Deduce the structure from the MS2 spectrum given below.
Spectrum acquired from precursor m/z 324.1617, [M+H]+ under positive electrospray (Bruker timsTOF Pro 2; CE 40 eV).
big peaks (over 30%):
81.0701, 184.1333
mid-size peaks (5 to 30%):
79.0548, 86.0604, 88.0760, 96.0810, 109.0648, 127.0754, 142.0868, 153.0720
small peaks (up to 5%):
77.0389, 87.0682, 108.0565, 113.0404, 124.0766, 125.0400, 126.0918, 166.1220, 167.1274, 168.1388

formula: C17H22FNO4
smiles: CC(C)(Oc1ccc(F)cc1)C(=O)NC1CCC(C(=O)O)CC1
